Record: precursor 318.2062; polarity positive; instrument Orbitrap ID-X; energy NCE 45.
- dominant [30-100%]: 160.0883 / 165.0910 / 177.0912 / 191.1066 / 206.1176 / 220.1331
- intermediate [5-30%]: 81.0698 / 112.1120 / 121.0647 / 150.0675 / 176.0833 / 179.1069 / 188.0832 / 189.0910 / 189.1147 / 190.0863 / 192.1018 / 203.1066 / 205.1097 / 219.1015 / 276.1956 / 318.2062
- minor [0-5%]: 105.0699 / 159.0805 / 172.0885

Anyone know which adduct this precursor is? [M+H]+. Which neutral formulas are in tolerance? C19H27NO3 (-0.5 ppm), C14H28ClN5O (+2.2 ppm), C12H27N7OS (-2.7 ppm), C13H28N5O2P (+2.7 ppm), C16H28FNO4 (-4.1 ppm); 9 CHNOPSFCl formulas within 5 ppm. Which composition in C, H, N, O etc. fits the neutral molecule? C19H27NO3. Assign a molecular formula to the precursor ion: C19H28NO3+. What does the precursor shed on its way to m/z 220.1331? C6H10O. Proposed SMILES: C1Cc2cc(OC)c(OC)cc2C2CC(=O)C(CC(C)C)CN12. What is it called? Tetrabenazine.
